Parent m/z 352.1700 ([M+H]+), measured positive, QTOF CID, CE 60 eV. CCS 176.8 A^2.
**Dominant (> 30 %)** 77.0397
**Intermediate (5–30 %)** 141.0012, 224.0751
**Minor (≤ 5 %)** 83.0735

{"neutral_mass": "351.1617", "precursor_ion": "C17H26N3O3S+", "fragments": "224.0751 C11H14NO2S+; 141.0012 C6H5O2S+; 77.0397 C6H5+", "diagnostic_ions": "77.0397 = phenyl", "formula": "C17H25N3O3S", "rdbe": "7", "groups": "amide; tertiary amine; sulfonamide; benzene ring; piperidine; piperazine", "smiles": "CN1CCN(C(=O)C2CCCCN2S(=O)(=O)c2ccccc2)CC1"}
